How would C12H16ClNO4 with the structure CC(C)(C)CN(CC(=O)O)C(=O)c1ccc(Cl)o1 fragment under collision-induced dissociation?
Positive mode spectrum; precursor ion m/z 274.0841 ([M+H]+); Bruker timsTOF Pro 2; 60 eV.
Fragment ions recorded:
s [30-100%]: 72.984	128.974
m [5-30%]: 100.980
